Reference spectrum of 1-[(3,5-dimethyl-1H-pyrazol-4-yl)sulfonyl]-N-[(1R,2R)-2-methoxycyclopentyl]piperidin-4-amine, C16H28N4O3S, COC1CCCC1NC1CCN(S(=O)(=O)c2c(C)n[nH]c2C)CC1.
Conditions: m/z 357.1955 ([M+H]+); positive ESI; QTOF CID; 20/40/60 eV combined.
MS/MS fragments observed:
82.066 5
84.081 16
111.056 4
124.113 3
159.023 100
188.049 9
242.096 12
325.170 29
357.196 79
Collision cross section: 182.6
